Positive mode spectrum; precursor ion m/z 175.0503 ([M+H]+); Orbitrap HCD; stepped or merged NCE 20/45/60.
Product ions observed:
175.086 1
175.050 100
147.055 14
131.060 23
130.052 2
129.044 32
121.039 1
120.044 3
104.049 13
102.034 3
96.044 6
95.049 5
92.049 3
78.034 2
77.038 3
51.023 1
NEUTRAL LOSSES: CO (carbon monoxide) to 147.055; CO2 (carbon dioxide) to 131.060; CH2O2 (formic acid (or H2O + CO)) to 129.044
FORMULA: C9H6N2O2
SMILES: O=C(O)c1cnc2cccnc2c1
NAME: 1,5-Naphthyridine-3-carboxylic acid
